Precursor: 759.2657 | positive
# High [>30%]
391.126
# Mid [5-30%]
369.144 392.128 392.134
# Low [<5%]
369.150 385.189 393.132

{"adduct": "[2M+Na]+", "formula": "C20H20N2O5", "fragments": "391.126 C20H20N2NaO5+", "smiles": "O=C(O)COc1cccc(C(=O)N2CCNC(=O)CC2c2ccccc2)c1", "instrument": "Bruker timsTOF Pro 2", "collision_energy": "20/40/60 eV combined", "ccs": "269.4"}
